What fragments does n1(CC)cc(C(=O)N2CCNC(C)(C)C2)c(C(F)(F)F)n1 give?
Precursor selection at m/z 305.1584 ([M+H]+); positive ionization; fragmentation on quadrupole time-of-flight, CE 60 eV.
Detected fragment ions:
Product m/z: 87.005 115.995 120.020 143.006 148.051 163.012 191.043
Intensity: 21 7 19 20 11 100 5
ann: - - - [C5HF2N2O+] [C7H6N3O+] [C5H2F3N2O+] [C7H6F3N2O+]
CCS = 169.2
